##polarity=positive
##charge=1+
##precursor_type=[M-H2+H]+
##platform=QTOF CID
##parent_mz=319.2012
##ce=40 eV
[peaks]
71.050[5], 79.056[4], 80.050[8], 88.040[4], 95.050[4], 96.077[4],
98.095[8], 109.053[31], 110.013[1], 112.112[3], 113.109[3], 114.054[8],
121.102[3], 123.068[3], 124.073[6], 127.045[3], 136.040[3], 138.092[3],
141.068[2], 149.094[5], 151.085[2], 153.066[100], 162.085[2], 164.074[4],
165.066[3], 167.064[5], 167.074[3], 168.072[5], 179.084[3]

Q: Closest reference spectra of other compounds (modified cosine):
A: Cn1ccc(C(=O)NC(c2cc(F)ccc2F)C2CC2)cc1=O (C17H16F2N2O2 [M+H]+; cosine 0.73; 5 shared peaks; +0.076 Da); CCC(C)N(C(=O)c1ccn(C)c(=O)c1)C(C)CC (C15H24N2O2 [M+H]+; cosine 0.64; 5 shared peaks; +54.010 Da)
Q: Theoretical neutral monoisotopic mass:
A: 320.2100
Q: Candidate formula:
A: C18H28N2O3
Q: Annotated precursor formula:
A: C18H27N2O3+
Q: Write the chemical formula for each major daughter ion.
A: 153.066 C7H9N2O2+, 109.053 C6H7NO+, 80.050 C5H6N+
Q: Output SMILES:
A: COC1CCN(C(=O)NCCc2cc(C)c(O)c(C)c2)C(C)C1
